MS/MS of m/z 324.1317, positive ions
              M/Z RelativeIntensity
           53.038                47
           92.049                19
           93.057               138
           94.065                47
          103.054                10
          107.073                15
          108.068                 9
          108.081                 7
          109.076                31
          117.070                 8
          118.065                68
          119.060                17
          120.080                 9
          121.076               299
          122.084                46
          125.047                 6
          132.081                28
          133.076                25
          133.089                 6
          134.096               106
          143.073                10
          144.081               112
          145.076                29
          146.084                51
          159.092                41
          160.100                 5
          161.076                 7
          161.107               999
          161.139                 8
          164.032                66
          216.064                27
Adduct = [M+H]+
Candidate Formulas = C16H16F3N3O (-0.4 ppm), C11H22N3O6P (-0.6 ppm), C15H27Cl2NS (+0.9 ppm), C11H22FN5OS2 (-1.7 ppm), C13H26ClN3S2 (-3.8 ppm); 20 CHNOPSFCl formulas within 5 ppm
Formula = C16H16F3N3O
Fragments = 161.107 C10H13N2+; 121.076 C7H9N2+; 93.057 C6H7N+
Groups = pyridine; pyrrolidine; trifluoromethyl
Smiles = Cc1cc(N2CCC(Oc3ccc(C(F)(F)F)cn3)C2)ccn1
Instrument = Orbitrap ID-X
Collision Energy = NCE 60%
